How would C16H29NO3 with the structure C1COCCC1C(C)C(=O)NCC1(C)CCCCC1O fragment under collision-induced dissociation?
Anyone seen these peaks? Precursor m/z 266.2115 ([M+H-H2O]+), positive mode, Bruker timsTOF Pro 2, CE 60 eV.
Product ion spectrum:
strong (>30%): 67.0546 [C5H7+] 79.0546 [C6H7+] 83.0487 [C5H7O+] 97.0645 [C6H9O+]
medium (5-30%): 69.0695 [C5H9+] 77.0380 [C6H5+] 81.0703 [C6H9+] 95.0858 [C7H11+]
CCS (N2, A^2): 164.1
